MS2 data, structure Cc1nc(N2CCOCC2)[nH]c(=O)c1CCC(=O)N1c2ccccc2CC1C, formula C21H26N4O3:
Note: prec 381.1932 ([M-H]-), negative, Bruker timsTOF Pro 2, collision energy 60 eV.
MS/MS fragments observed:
strong (>30%): 116.051 [C8H6N-] 130.066 [C9H8N-] 132.082 [C9H10N-]
medium (5-30%): 150.069 [C7H8N3O-] 162.067 [C8H8N3O-] 176.082 [C9H10N3O-] 188.083 [C10H10N3O-] 203.069 206.092 [C10H12N3O2-]
weak (<5%): 137.035 164.085 [C8H10N3O-] 179.047 202.098 [C11H12N3O-] 204.077 [C10H10N3O2-] 215.069 230.094 [C12H12N3O2-]
